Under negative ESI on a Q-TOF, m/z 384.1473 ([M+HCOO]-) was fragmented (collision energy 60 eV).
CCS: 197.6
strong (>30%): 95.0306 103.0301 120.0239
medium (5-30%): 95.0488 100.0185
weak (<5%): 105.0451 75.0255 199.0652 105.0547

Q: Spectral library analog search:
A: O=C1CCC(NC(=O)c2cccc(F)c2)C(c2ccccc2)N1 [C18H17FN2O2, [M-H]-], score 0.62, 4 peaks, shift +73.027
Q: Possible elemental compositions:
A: C18H18FN5O (-1.3 ppm), C17H22FNO5 (+2.6 ppm), C15H24F3NO2S (+3.3 ppm), C15H22ClN5O2 (+8.5 ppm); 42 CHNOPSFCl formulas within 10 ppm
Q: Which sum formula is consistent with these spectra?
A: C18H18FN5O
Q: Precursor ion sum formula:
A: C19H19FN5O3-
Q: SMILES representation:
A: Cc1nn(C)cc1NC(=O)NC(c1cccc(F)c1)c1ccccn1
